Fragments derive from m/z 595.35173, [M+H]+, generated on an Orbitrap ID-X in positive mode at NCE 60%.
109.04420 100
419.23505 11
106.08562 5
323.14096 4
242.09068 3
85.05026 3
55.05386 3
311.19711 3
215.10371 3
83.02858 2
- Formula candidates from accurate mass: C31H43FN8O3 (+0.4 ppm), C28H47ClF4N6O (+1.4 ppm), C21H49F2N8O7P (+2.5 ppm), C30H53ClF6S (-2.7 ppm), C25H54Cl2F2N6OS (+3.3 ppm); 154 CHNOPSFCl formulas within 5 ppm
- State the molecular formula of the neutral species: C31H43FN8O3
- Exercise: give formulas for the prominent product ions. 419.23505 C24H28FN6+, 323.14096 C17H16FN6+, 109.04420 C7H6F+, 106.08562 C4H12NO2+
- Contained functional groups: amide, primary amine, aniline nitrogen, benzene ring, aryl fluoride
- Identify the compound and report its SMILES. c1cc(CNc2nc(NCC3CCCCC3)nc(Nc3ccc(CC(=O)NCCOCCOCCN)cc3)n2)ccc1F
- What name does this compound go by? AP-III-a4
